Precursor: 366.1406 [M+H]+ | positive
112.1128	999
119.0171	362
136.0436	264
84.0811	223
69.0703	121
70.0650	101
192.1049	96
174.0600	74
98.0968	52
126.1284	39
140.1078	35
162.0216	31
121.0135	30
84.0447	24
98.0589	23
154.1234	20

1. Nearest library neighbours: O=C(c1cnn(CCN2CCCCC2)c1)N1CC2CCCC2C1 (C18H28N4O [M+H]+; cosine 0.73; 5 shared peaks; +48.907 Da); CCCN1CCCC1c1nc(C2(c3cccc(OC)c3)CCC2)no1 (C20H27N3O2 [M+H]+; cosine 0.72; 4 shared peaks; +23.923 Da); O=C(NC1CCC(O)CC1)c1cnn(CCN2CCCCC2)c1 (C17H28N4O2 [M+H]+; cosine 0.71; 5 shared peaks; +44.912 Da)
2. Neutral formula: C15H27NO5S2
3. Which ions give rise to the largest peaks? 192.1049 C8H18NO2S+, 174.0600 C7H12NO2S+, 136.0436 C4H10NO2S+, 119.0171 C4H7O2S+, 112.1128 C7H14N+, 84.0811 C5H10N+, 70.0650 C4H8N+, 69.0703 C5H9+
4. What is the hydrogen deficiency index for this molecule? 3
5. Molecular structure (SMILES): CCCCN(C(=O)CS(=O)(=O)C1CCCC1)C1CCS(=O)(=O)C1
6. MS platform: Bruker timsTOF Pro 2
7. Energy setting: 60 eV
8. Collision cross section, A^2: 183.5
